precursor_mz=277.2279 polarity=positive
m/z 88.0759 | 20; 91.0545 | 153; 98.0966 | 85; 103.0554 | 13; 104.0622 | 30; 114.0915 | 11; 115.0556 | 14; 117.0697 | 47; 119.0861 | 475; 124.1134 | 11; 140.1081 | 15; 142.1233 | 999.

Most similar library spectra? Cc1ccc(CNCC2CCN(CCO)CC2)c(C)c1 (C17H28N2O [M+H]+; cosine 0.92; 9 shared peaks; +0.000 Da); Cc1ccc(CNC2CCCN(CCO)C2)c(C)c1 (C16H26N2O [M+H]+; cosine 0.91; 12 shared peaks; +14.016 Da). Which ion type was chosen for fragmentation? [M+H]+. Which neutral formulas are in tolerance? C17H28N2O (+1.7 ppm), C15H33O2P (-4.3 ppm), C16H33ClO (-5.0 ppm), C10H25FN8 (+7.2 ppm); 5 CHNOPSFCl formulas within 10 ppm. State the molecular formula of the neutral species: C17H28N2O. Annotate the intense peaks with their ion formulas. 142.1233 C8H16NO+, 119.0861 C9H11+, 91.0545 C7H7+. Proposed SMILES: CCc1ccc(CNCC2CCN(CCO)CC2)cc1. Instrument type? Bruker timsTOF Pro 2. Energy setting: 40 eV. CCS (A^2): 165.9.
